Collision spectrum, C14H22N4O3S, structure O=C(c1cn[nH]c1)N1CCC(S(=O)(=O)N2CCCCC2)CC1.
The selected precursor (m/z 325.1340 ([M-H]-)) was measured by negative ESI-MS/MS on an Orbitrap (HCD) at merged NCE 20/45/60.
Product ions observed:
• 63.9621 → 234 (O2S-)
• 64.9699 → 238 (HO2S-)
• 94.0170 → 47 (C4H2N2O-)
• 122.0356 → 105 (C5H4N3O-)
• 148.0437 → 346 (C5H10NO2S-)
• 176.0827 → 276 (C9H10N3O-)
• 177.0908 → 39 (C9H11N3O-)
• 178.0984 → 103 (C9H12N3O-)
• 183.0116 → 27
• 261.1720 → 25
• 325.1342 → 999 (C14H21N4O3S-)
